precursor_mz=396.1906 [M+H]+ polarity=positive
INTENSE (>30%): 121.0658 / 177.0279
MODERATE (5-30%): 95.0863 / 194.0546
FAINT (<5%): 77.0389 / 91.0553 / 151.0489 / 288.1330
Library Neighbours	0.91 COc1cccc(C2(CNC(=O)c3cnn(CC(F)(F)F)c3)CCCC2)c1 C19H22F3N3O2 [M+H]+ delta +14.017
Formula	C20H24F3N3O2
Fragments	194.0546 C6H7F3N3O+; 177.0279 C6H4F3N2O+; 95.0863 C7H11+
Name	N-{[1-(4-methoxyphenyl)cyclohexyl]methyl}-1-(2,2,2-trifluoroethyl)-1H-pyrazole-4-carboxamide
Smiles	COc1ccc(C2(CNC(=O)c3cnn(CC(F)(F)F)c3)CCCCC2)cc1
Instrument	Bruker timsTOF Pro 2
Collision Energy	40 eV
Ccs	192.6
